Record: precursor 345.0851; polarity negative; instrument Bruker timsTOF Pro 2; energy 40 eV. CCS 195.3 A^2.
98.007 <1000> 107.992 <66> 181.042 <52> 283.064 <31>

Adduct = [M-H]-
Candidate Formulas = C16H18N4OS2 (+0.5 ppm), C14H20FN2O3PS (+2.2 ppm), C9H23N4O4PS2 (+7.3 ppm), C14H17F2N2O4P (+8.6 ppm); 97 CHNOPSFCl formulas within 10 ppm
Formula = C16H18N4OS2
Fragments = 181.042 C8H9N2OS-; 107.992 C5H2NS-; 98.007 C4H4NS-
Rdbe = 10
Groups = amide; tertiary amine; nitrile; pyrrolidine; thiophene; thiazole
Smiles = CC(=O)NC1(c2nc(C)cs2)CCN(Cc2cc(C#N)cs2)C1
